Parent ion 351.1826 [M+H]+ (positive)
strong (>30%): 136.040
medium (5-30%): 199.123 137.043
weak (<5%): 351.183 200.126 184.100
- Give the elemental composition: C20H22N4O2
- Annotate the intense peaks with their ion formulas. 199.123 C13H15N2+; 136.040 C7H6NO2+
- Which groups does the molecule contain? amide; benzene ring; pyridine; piperidine; imidazole
- Proposed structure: Cc1ccc2[nH]c(C3CCCN(C(=O)c4cccn(C)c4=O)C3)nc2c1
- Instrument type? Bruker timsTOF Pro 2
- CE: 40 eV
- Collision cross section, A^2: 184.2
